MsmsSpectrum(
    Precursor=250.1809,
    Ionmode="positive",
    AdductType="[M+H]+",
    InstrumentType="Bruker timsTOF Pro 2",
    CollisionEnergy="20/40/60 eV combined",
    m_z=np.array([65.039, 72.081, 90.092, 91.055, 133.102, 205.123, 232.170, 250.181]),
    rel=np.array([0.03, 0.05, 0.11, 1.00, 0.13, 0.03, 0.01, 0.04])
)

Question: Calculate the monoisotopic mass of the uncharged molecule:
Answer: 249.1729
Question: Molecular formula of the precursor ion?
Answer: C15H24NO2+
Question: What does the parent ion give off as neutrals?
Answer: C2H7N (dimethylamine or ethylamine) to 205.123
Question: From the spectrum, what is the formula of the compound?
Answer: C15H23NO2
Question: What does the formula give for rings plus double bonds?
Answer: 5
Question: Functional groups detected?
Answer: amide; alcohol; benzene ring
Question: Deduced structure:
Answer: CCCC(C(=O)N(CC)CCO)c1ccccc1
